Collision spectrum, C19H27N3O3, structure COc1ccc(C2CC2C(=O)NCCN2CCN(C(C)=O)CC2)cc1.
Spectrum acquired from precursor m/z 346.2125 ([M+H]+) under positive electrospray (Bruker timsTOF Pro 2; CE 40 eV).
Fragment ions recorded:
# high
147.0811 [C10H11O+]; 160.0524; 218.1182 [C13H16NO2+]
# mid
91.0545 [C7H7+]; 113.1077 [C6H13N2+]; 132.0575 [C7H6N3+]; 143.0496 [C10H7O+]; 157.0653 [C11H9O+]; 159.0693 [C10H9NO+]; 173.0838 [C11H11NO+]; 174.0914 [C11H12NO+]; 175.0757 [C11H11O2+]
